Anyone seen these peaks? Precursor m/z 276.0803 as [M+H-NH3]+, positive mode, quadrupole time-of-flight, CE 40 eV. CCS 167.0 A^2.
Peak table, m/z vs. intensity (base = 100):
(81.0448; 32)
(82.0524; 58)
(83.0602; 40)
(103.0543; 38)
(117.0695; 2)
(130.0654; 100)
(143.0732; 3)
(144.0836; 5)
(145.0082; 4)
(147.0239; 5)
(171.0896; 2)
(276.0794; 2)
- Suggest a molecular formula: C13H16N4O2S
- Please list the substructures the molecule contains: primary amine; sulfonamide; benzene ring; imidazole
- In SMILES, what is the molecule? Cn1cnc(S(=O)(=O)NC2Cc3ccccc3C2N)c1
